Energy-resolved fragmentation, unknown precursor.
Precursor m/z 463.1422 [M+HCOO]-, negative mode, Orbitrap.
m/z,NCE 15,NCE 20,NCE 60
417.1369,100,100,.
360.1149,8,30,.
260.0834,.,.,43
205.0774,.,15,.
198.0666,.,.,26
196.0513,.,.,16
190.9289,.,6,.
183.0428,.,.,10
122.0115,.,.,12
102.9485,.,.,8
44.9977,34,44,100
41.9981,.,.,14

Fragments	417.1369 C23H18FN4O3-, 360.1149 C21H15FN3O2-, 198.0666 C11H8N3O-, 196.0513 C11H6N3O-, 122.0115 C5H2N2O2-, 41.9981 CNO-
Formula	C23H19FN4O3
Smiles	C#CCNC(=O)c1cccc(-c2noc(C3CC(=O)N(C)C3c3ccc(F)cc3)n2)c1
